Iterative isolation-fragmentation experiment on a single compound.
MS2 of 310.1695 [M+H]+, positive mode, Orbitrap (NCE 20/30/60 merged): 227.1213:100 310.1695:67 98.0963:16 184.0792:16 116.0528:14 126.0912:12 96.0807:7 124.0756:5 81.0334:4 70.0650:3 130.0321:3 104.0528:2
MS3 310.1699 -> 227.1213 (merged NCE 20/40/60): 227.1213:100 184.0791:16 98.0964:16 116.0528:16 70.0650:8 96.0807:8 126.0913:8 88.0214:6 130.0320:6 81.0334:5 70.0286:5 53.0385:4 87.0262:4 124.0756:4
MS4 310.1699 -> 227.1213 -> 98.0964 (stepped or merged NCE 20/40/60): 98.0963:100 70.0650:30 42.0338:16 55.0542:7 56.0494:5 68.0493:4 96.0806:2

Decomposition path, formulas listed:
C14H24N5OS+ -(C3H5N3)-> C11H19N2OS+ -(C5H7NOS)-> C6H12N+
Molecular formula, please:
C14H23N5OS
Annotation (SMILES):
Cn1ncnc1CN1CCCC(C(=O)N2CCSCC2)C1
